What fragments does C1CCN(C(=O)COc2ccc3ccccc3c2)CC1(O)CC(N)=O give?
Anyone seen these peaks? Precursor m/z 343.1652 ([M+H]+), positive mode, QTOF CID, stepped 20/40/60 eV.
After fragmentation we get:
(96.0814,0.70); (127.0549,0.87); (129.0706,0.57); (153.1030,0.51); (157.0655,0.62); (308.1282,0.84); (325.1544,1.00); (343.1651,0.63)
CCS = 175.0
